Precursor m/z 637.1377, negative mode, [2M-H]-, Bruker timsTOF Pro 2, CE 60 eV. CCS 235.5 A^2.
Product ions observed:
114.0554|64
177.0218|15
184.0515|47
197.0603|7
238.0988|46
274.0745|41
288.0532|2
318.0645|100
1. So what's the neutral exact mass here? 319.0724
2. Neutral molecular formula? C15H14ClN3O3
3. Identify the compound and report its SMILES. O=C(O)C1CCN(C(=O)c2c[nH]nc2-c2ccccc2Cl)C1
